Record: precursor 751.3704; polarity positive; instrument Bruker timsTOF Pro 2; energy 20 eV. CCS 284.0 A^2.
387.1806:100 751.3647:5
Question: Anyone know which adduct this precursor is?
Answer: [2M+Na]+
Question: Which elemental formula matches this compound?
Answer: C21H24N4O2
